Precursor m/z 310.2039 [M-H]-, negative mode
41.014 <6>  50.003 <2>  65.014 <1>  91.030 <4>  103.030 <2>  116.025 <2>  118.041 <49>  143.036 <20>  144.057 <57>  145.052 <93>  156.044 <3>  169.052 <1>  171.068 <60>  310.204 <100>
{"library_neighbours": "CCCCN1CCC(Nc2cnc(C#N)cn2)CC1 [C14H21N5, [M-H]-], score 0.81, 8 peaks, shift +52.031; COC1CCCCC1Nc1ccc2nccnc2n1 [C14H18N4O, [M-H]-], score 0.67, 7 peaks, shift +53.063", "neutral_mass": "311.2110", "formula": "C18H25N5", "fragments": "171.068 C9H7N4-; 156.044 C8H4N4-; 145.052 C7H5N4-; 144.057 C8H6N3-; 143.036 C7H3N4-", "smiles": "c1cc2c(NC3CCN(CC4CCCC4)CC3)ncnc2cn1", "instrument": "Orbitrap ID-X, MSn scans merged into one pseudo-MS2", "collision_energy": "merged NCE 20/40/60"}
